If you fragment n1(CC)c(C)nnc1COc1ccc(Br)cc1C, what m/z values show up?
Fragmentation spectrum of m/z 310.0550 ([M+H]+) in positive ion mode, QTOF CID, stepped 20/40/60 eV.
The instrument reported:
Minor: 231.1369
Moderate: 310.0554
Major: 97.0641 124.0878 125.0955
